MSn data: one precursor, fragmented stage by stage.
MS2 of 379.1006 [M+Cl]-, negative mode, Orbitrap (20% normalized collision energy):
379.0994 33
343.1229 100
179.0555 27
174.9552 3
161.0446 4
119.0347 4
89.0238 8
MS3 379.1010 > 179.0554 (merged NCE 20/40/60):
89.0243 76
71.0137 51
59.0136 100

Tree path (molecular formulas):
C12H24ClO11- -(C6H13ClO5)-> C6H11O6-
Provide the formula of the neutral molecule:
C12H24O11
Any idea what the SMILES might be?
C1(CO)OC(OC(C(O)CO)C(O)C(O)CO)C(O)C(O)C1O
